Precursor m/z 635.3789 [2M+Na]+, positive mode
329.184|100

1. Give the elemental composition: C17H26N2O3
2. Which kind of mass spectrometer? Bruker timsTOF Pro 2
3. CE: stepped 20/40/60 eV
4. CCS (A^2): 254.2
